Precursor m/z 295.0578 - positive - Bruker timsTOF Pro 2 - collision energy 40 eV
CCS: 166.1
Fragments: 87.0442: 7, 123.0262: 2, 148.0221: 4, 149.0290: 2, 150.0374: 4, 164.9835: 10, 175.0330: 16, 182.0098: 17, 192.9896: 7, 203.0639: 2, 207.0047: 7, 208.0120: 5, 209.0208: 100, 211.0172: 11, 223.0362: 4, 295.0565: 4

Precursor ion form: [M+H]+. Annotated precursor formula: C13H15N2O2S2+. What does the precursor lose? C4H8O2 (C4H8O2) to 207.0047. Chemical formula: C13H14N2O2S2. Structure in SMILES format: COC(=O)CCSc1ncnc2sc3c(c12)CCC3. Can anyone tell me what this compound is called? methyl 3-{7-thia-9,11-diazatricyclo[6.4.0.0,2,6]dodeca-1(12),2(6),8,10-tetraen-12-ylsulfanyl}propanoate.
